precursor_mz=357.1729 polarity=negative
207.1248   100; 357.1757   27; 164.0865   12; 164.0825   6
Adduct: [M-H]-
Candidate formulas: C19H23FN4O2 (-0.9 ppm), C14H23F5N4O (+2.7 ppm), C13H25F3N4O4 (-7.3 ppm), C11H28ClFN8S (-7.9 ppm), C14H29F2N2O4P (-8.7 ppm); 57 CHNOPSFCl formulas within 10 ppm
Proposed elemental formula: C19H23FN4O2
Which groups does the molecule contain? amide; benzene ring; pyrrolidine; pyrimidine; aryl fluoride
Translate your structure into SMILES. Cc1ccc(F)c(CC(=O)N2CCC(c3cc(O)nc(N(C)C)n3)C2)c1
Instrument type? Bruker timsTOF Pro 2
Energy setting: stepped 20/40/60 eV
CCS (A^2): 256.8
